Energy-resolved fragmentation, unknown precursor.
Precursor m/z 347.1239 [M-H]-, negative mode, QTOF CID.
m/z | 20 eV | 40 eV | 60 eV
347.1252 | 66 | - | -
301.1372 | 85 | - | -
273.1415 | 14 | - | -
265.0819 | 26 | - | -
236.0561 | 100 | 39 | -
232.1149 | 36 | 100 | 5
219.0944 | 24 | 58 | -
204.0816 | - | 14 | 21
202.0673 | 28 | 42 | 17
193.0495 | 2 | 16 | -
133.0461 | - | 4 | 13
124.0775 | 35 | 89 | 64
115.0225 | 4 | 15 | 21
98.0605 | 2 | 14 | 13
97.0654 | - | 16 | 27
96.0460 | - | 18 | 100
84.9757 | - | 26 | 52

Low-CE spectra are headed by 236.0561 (C12H11FNOS-); high-CE spectra are headed by 96.0460 (C5H6NO-).
FRAGMENTS: 301.1372 C17H18FN2O2-; 273.1415 C16H18FN2O-; 265.0819 C13H14FN2OS-; 236.0561 C12H11FNOS-; 219.0944 C12H12FN2O-; 202.0673 C12H9FNO-; 133.0461 C9H6F-; 115.0225 C5H7OS-
FORMULA: C18H21FN2O2S
SMILES: O=C(NC1CC1c1ccc(F)cc1)C1CSCN1C(=O)C1CCC1
NAME: 3-cyclobutanecarbonyl-N-[2-(4-fluorophenyl)cyclopropyl]-1,3-thiazolidine-4-carboxamide
